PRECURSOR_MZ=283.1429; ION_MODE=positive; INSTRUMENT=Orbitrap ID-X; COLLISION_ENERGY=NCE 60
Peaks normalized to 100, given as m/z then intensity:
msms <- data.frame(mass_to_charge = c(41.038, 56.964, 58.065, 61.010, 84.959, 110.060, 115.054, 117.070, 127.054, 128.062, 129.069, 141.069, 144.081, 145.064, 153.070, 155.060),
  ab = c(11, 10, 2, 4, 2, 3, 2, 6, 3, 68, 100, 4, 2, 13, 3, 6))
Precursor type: [M+H]+
If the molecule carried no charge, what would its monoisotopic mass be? 282.1368
Identify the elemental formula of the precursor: C17H19N2O2+
Determine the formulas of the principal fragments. 155.060 C10H7N2+, 129.069 C10H9+, 128.062 C10H8+, 117.070 C9H9+, 41.038 C3H5+
Which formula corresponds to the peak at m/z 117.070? C9H9+
Which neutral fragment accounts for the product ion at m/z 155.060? C7H12O2
Give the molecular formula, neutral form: C17H18N2O2
What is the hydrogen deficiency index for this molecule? 10
Which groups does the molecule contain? amide, benzene ring
Translate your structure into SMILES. O=C(NC1C2Cc3ccccc3C21)C1CC(C2CC2)=NO1
